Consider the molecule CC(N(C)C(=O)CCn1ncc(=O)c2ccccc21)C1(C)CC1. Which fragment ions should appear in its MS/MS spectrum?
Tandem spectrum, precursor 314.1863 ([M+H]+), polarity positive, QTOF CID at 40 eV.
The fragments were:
83.0861 = 157 "C6H11+"; 86.0605 = 1000 "C4H8NO+"; 95.0863 = 24 "C7H11+"; 97.1018 = 51 "C7H13+"; 98.0968 = 37 "C6H12N+"; 114.1286 = 45 "C7H16N+"; 125.0969 = 139 "C8H13O+"; 132.0454 = 35; 140.1077 = 48 "C8H14NO+"; 147.0558 = 97 "C8H7N2O+"; 159.0559 = 69 "C9H7N2O+"; 168.1392 = 92 "C10H18NO+"
Ion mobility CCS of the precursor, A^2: 176.6
